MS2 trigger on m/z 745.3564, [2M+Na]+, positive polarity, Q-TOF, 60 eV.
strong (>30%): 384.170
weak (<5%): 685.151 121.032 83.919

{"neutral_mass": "361.1824", "formula": "C19H27N3O2S", "smiles": "Cc1ccc(S(=O)(=O)N2CCC(Cn3nc(C)cc3C)CC2)c(C)c1"}
